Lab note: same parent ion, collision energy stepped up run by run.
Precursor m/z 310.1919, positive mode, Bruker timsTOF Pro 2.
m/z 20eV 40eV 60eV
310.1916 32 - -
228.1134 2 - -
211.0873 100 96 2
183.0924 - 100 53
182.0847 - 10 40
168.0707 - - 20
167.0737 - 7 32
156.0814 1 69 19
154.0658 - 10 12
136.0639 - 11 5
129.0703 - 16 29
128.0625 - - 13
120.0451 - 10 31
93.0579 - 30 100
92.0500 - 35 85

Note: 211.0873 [C13H11N2O+] is the top peak at low CE, replaced by 93.0579 [C6H7N+] once the energy is high.
Question: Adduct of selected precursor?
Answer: [M+H]+
Question: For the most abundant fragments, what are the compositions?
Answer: 211.0873 C13H11N2O+; 183.0924 C12H11N2+; 182.0847 C12H10N2+; 168.0707 C11H8N2+; 167.0737 C12H9N+; 156.0814 C11H10N+; 154.0658 C11H8N+; 136.0639 C7H8N2O+
Question: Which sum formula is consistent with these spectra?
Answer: C19H23N3O
Question: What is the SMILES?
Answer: O=C(NC1CCCCC1)c1cccc(NCc2ccccn2)c1
